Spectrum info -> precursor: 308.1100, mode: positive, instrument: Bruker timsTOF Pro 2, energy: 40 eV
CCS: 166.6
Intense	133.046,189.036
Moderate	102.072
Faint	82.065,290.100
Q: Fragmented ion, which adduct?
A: [M+H]+
Q: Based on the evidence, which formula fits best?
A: C16H15F2NO3
Q: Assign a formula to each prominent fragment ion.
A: 102.072 C5H9FN+
Q: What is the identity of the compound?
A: [(2S,4S)-4-fluoro-1-[5-(2-fluorophenyl)furan-2-carbonyl]pyrrolidin-2-yl]methanol
Q: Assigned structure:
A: O=C(c1ccc(-c2ccccc2F)o1)N1CC(F)CC1CO
